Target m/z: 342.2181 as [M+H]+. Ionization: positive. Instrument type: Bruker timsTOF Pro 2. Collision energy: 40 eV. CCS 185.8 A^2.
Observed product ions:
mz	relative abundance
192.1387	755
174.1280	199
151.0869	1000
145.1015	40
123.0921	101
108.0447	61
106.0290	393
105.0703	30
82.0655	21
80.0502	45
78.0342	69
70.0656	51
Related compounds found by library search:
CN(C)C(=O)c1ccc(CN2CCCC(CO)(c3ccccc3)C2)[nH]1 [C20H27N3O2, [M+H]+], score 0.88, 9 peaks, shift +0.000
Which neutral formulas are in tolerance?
C11H29FN7O2P (+1.1 ppm), C20H27N3O2 (+1.5 ppm), C14H29F2N3O4 (-5.2 ppm), C16H33ClFNO3 (-7.3 ppm), C16H23N9 (+9.3 ppm); 29 CHNOPSFCl formulas within 10 ppm
Chemical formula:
C20H27N3O2
Annotated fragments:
192.1387 C12H18NO+, 151.0869 C8H11N2O+, 106.0290 C6H4NO+
Propose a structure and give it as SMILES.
CN(C)C(=O)c1ccc(CN2CCC(c3ccccc3)C(CO)C2)[nH]1
What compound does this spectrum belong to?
5-{[(3R,4R)-3-(hydroxymethyl)-4-phenylpiperidin-1-yl]methyl}-N,N-dimethyl-1H-pyrrole-2-carboxamide
